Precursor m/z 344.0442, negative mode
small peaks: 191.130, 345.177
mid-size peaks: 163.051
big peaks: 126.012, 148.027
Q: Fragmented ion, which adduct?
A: [M-H]-
Q: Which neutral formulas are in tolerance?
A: C16H12ClN3O4 (-0.5 ppm), C9H18Cl2N5O3P (-2.8 ppm), C15H17Cl2NO4 (-5.8 ppm), C16H12ClF4NO (-8.3 ppm), C12H22Cl2NO2PS (+8.4 ppm); 107 CHNOPSFCl formulas within 10 ppm
Q: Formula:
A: C16H12ClN3O4
Q: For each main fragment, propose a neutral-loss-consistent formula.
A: 163.051 C8H7N2O2-; 126.012 C6H5ClN-
Q: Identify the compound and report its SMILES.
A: Cn1c(=O)oc2cc(NC(=O)C(=O)Nc3cccc(Cl)c3)ccc21
Q: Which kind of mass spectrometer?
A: Bruker timsTOF Pro 2
Q: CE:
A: 40 eV
Q: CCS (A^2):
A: 196.4
